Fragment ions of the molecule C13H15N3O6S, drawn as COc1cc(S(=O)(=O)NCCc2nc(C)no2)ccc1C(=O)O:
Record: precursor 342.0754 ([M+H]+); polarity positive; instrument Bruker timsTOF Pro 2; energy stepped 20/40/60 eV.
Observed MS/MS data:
Peak m/z: 95.050, 111.056, 134.037, 136.016, 151.040, 226.017, 324.065
Int.: 10, 8, 36, 15, 28, 25, 100
label: C6H7O+, C5H7N2O+, C3H8N3OS+, -, C8H7O3+, C9H8NO4S+, C13H14N3O5S+
Collision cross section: 179.4
